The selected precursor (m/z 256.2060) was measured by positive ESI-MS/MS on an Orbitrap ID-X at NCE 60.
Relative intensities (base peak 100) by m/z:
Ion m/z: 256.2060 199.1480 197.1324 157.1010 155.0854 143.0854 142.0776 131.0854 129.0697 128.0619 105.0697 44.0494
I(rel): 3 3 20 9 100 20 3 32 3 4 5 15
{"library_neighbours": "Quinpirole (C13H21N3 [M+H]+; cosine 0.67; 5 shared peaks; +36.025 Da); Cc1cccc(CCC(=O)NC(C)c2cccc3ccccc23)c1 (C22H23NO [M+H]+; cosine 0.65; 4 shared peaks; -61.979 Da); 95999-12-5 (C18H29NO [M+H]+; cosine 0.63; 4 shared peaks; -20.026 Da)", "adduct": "[M+H]+", "neutral_mass": "255.1987", "formula": "C18H25N", "smiles": "Cc1ccc2c(c1)C13CCCCC1C(C2)N(C)CC3", "name": "N,3-Dimethylmorphinan"}
